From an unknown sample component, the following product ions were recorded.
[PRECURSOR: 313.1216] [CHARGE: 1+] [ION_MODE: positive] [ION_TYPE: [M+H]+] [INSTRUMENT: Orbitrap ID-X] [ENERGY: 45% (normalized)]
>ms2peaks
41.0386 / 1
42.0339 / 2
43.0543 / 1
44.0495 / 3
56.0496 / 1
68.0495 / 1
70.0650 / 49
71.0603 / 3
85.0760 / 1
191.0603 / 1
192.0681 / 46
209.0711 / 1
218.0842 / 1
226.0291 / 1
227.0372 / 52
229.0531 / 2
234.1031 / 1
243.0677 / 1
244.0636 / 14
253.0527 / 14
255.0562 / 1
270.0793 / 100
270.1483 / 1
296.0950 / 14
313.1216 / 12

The [M+H]+ assignment implies a neutral mass of 313.1216 - 1.0073 = 312.1143 Da.
Filtering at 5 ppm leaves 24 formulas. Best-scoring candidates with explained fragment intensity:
C14H20N2O4S -0.2 ppm, 84%
C17H17ClN4 +0.5 ppm, 100%
C12H14F2N6O2 -1.0 ppm, 99%
C7H15ClF2N10 +1.8 ppm, 98%
Fragment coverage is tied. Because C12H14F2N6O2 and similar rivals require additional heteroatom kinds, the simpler C17H17ClN4 is chosen (+0.5 ppm; RDBE 11).
Observed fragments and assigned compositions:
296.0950 C17H15ClN3+, loss of ammonia (H3N)
270.0793 C15H13ClN3+, loss of C2H5N
253.0527 C15H10ClN2+, loss of C2H8N2
244.0636 C13H11ClN3+, loss of C4H7N
227.0372 C13H8ClN2+, loss of C4H10N2
192.0681 C13H8N2+, loss of C4H10ClN2
70.0650 C4H8N+, loss of C13H10ClN3
Structural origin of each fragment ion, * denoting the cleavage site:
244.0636 *N(*)C1=Nc2cc(Cl)ccc2Nc2ccccc21
227.0372 *C1=Nc2cc(Cl)ccc2Nc2ccccc21
192.0681 *C1=Nc2cc(*)ccc2Nc2ccccc21
70.0650 *CCNCC*
Chemical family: Benzodiazepines / Dibenzodiazepines
Our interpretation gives N-Desmethylclozapine (C17H17ClN4): c1ccc2c(c1)Nc1ccc(Cl)cc1N=C2N1CCNCC1
